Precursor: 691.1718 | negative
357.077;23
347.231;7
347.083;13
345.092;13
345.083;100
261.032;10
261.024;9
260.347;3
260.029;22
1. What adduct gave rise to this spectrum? [2M-H]-
2. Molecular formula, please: C16H15FN4O2S
3. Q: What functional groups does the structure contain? amide, benzene ring, pyrimidine, aryl fluoride
4. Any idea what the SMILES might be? CCCNC(=O)Cc1nc2c(-c3ccccc3F)nsc2c(=O)[nH]1
5. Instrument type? Bruker timsTOF Pro 2
6. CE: stepped 20/40/60 eV
7. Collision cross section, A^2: 249.1
